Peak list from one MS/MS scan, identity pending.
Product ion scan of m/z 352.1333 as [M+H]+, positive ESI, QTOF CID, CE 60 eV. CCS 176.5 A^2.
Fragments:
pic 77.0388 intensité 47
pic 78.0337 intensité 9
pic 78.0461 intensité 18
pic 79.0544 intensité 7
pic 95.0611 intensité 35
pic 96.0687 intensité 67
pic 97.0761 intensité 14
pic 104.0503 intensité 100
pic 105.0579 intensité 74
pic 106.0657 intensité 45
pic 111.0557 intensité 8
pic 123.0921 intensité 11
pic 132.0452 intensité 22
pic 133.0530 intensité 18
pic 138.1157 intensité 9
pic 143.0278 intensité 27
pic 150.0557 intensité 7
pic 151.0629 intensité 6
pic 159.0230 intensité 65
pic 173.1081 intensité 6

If [M+H]+ is correct, the neutral compound is 352.1333 - 1.0073 = 351.1260 Da.
75 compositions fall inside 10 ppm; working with C16H21N3O4S (+2.1 ppm; RDBE 8).
Main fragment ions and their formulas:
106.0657 C7H8N+, loss of C9H14N2O4S
105.0579 C7H7N+, loss of C9H15N2O4S
104.0503 C7H6N+, loss of C9H16N2O4S
96.0687 C5H8N2+, loss of C11H14NO4S
77.0388 C6H5+, loss of C10H17N3O4S; phenyl
Assigned: 5-[3,5-dimethyl-1-(propan-2-yl)-1H-pyrazole-4-sulfonamido]-2-methylbenzoic acid / C16H21N3O4S / Cc1ccc(NS(=O)(=O)c2c(C)nn(C(C)C)c2C)cc1C(=O)O
